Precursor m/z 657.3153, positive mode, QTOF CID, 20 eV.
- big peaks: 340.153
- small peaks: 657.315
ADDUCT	[2M+Na]+
FORMULA	C18H23NO4
